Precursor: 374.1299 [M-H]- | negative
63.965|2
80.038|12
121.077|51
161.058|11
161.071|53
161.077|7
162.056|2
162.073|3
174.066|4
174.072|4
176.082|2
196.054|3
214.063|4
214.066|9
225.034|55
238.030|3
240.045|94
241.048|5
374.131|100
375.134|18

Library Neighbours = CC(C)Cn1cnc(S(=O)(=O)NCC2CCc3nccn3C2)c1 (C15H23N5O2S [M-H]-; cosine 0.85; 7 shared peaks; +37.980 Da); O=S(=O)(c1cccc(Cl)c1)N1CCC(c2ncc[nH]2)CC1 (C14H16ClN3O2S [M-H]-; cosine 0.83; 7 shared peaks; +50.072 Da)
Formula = C17H21N5O3S
Fragments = 240.045 C9H10N3O3S-; 161.071 C9H9N2O-; 121.077 C7H9N2-
Smiles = Cn1c(=O)n(C)c2cc(S(=O)(=O)NCC3CCc4nccn4C3)ccc21
Instrument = Bruker timsTOF Pro 2
Collision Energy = 40 eV
Ccs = 195.6
